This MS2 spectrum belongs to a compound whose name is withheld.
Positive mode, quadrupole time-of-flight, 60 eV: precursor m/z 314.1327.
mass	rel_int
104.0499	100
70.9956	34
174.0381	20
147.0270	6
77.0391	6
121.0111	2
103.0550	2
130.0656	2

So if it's [M+H]+, the molecule itself is 314.1327 - 1.0073 = 313.1254 Da.
Formula: C17H19N3OS, +1.7 ppm, RDBE 10 (one of 36 candidates at 10 ppm).
Peak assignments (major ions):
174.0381 C10H8NS+, loss of C7H12N2O
104.0499 C7H6N+, loss of C10H14N2OS
77.0391 C6H5+, loss of C11H15N3OS; phenyl
These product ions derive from O=C(NC1CN(Cc2csc(-c3ccccc3)n2)C1)C1CC1, molecular formula C17H19N3OS.
